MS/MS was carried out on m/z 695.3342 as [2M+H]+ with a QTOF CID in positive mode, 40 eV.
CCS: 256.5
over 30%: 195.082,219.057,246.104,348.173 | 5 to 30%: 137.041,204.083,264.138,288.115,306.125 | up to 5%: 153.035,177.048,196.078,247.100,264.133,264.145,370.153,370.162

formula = C18H22FN3O3
smiles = Cc1nc(C2CCCN2C(=O)c2ccc(F)c(COC(C)C)c2)no1
